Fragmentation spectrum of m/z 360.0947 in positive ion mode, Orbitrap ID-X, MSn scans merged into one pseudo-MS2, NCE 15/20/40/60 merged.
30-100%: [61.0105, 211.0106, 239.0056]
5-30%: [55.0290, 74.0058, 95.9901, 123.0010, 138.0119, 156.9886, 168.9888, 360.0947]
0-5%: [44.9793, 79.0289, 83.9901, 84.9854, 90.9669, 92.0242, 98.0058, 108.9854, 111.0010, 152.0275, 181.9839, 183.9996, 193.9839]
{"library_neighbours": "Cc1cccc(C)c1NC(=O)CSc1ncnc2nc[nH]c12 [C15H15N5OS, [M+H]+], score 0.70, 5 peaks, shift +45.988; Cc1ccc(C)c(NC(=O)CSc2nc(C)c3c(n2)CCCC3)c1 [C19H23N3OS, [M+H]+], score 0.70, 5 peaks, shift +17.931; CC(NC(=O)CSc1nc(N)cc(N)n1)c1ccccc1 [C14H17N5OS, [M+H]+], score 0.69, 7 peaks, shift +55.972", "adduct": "[M+H]+", "neutral_mass": "359.0875", "candidate_formulas": "C16H17N5OS2 (-0.1 ppm), C23H15ClFN (-0.8 ppm), C11H20F2N3O4PS (-1.7 ppm), C12H20ClF2N3O3S (-2.2 ppm), C20H16ClF2NO (-4.0 ppm); 54 CHNOPSFCl formulas within 5 ppm", "formula": "C16H17N5OS2", "name": "2-{[2-amino-5-cyano-6-(methylsulfanyl)-4-pyrimidinyl]sulfanyl}-N-(2,6-dimethylphenyl)acetamide", "smiles": "CSc1nc(N)nc(SCC(=O)Nc2c(C)cccc2C)c1C#N"}
